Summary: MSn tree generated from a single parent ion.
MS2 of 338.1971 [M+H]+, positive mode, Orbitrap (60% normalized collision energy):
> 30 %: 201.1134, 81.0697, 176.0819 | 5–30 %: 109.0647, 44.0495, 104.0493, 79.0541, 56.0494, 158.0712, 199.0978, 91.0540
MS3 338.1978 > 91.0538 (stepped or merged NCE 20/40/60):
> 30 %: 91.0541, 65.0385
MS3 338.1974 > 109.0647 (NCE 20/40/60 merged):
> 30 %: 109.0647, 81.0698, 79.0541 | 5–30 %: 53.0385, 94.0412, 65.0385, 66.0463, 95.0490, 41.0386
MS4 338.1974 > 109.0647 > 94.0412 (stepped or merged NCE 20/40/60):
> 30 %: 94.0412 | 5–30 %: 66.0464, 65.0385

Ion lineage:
C19H24N5O+ -(C12H17N5O)-> C7H7+
C19H24N5O+ -(C12H15N5)-> C7H9O+ -(CH3)-> C6H6O+
Formula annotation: C19H23N5O
Elucidated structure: O=C(C1CC12CCNCC2)N1CCn2c(nnc2-c2ccccc2)C1
